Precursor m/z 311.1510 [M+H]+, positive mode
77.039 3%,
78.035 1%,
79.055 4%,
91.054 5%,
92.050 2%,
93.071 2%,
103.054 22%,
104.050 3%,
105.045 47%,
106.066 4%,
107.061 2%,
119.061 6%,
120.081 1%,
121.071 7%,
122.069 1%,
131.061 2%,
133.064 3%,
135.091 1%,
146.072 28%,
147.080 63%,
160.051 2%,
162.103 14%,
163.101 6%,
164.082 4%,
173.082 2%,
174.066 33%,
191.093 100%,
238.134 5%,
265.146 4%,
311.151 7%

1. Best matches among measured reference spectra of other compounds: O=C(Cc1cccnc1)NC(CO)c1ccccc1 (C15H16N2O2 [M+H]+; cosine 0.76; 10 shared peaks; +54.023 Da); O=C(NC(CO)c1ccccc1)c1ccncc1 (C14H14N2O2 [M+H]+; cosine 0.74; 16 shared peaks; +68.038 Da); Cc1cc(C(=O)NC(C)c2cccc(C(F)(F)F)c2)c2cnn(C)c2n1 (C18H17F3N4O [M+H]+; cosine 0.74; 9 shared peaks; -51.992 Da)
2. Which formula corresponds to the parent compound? C17H18N4O2
3. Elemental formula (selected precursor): C17H19N4O2+
4. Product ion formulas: 191.093 C9H11N4O+, 174.066 C9H8N3O+, 146.072 C8H8N3+, 103.054 C8H7+, 91.054 C7H7+
5. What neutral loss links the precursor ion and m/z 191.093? C8H8O
6. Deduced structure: Cc1cc(C(=O)NC(CO)c2ccccc2)c2cnn(C)c2n1
7. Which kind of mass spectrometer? Bruker timsTOF Pro 2
8. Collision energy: 40 eV
9. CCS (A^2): 181.2
